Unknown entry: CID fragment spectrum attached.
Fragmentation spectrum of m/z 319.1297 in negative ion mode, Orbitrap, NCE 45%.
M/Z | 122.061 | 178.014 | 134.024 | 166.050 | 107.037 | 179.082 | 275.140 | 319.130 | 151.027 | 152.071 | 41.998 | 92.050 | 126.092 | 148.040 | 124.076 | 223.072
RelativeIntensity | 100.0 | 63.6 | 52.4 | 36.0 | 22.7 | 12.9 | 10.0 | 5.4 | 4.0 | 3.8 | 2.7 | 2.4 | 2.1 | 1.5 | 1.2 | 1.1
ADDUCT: [M-H]-
NEUTRAL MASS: 320.1372
PRECURSOR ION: C16H19N2O5-
FRAGMENTS: 178.014 C8H4NO4-, 166.050 C8H8NO3-, 134.024 C7H4NO2-, 122.061 C7H8NO-, 107.037 C6H5NO-
DIAGNOSTIC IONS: 41.998 = cyanate
FORMULA: C16H20N2O5
RDBE: 8
GROUPS: carboxylic acid, amide, lactam, methoxy, benzene ring
SMILES: C1(=O)CCCCCN1CC(=O)Nc1ccc(C(=O)O)c(OC)c1
